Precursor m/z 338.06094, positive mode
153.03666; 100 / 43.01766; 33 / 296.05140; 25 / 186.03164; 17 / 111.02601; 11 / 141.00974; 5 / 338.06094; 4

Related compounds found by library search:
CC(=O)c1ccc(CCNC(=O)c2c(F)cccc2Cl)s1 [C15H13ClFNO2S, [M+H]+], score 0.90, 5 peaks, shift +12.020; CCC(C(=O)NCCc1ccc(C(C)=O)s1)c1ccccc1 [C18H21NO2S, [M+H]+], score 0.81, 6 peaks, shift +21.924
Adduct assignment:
[M+H]+
Candidate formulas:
C12H6F3N7O2 (+0.5 ppm), C16H16ClNO3S (-0.8 ppm), C9H16ClN7OS2 (-2.9 ppm), C12H14F2NO6P (+2.9 ppm), C9H7F4N7O3 (-2.9 ppm); 47 CHNOPSFCl formulas within 5 ppm
From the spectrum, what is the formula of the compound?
C16H16ClNO3S
Write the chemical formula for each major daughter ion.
296.05140 C14H15ClNO2S+, 186.03164 C8H9ClNO2+, 153.03666 C8H9OS+, 141.00974 C7H6ClO+, 111.02601 C6H7S+, 43.01766 C2H3O+
Best-matching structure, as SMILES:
CC(=O)c1ccc(CCNC(=O)COc2ccc(Cl)cc2)s1
Instrument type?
Orbitrap ID-X
Which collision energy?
stepped or merged NCE 15/20/60
